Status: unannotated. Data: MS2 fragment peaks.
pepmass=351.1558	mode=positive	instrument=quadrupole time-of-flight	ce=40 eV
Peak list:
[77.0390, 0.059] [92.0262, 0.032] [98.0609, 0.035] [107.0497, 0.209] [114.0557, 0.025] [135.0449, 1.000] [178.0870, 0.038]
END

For [M+H]+ the neutral molecule weighs 351.1558 - 1.0073 = 350.1485.
Taking C17H22N2O6 from the 72 candidates at 10 ppm (+2.1 ppm error, RDBE 8).
Main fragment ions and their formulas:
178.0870 C10H12NO2+, loss of C7H11NO4
135.0449 C8H7O2+, loss of C9H16N2O4; methylenedioxybenzyl or methoxybenzoyl
107.0497 C7H7O+, loss of C10H16N2O5
98.0609 C5H8NO+, loss of C12H15NO5
92.0262 C6H4O+, loss of C11H19N2O5
77.0390 C6H5+, loss of C11H18N2O6; phenyl
These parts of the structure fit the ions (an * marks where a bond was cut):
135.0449 *C(=O)c1cccc(OC)c1
107.0497 *c1cccc(OC)c1
98.0609 *CC1CN(*)CCO1
92.0262 *Oc1cccc(*)c1
The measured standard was 2-(N-{[4-(3-methoxybenzoyl)morpholin-2-yl]methyl}acetamido)acetic acid (C17H22N2O6), SMILES COc1cccc(C(=O)N2CCOC(CN(CC(=O)O)C(C)=O)C2)c1.
